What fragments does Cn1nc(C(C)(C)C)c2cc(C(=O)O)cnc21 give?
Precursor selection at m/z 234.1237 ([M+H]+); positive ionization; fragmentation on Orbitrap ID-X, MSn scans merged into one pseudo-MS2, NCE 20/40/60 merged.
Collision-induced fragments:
moz: [57.0697, 96.0443, 105.0446, 117.0572, 119.0603, 134.0712, 158.0711, 160.0868, 176.0818, 178.0610, 190.0974, 204.0766, 218.0923, 219.1002, 234.1235]
abundance: [67, 21, 25, 25, 31, 29, 25, 29, 103, 75, 61, 649, 540, 57, 999]
label: ["C4H9+", null, null, null, null, "C7H8N3+", "C9H8N3+", "C9H10N3+", "C9H10N3O+", "C8H8N3O2+", "C10H12N3O+", "C10H10N3O2+", "C11H12N3O2+", "C11H13N3O2+", "C12H16N3O2+"]
